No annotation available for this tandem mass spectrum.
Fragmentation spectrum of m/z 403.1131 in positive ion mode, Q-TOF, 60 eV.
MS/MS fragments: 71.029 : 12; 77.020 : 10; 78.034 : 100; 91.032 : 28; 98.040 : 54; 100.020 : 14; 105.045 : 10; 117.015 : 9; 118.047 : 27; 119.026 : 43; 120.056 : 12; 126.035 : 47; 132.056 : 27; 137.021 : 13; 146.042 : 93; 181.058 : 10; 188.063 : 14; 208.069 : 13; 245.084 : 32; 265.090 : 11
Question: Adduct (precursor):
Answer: [M+H]+
Question: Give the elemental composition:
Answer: C18H13F3N6O2
Question: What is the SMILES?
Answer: c1ccc(-c2noc(C3(C(F)(F)F)CCN(C(=O)c4ccc(C#N)[nH]4)C3)n2)nc1
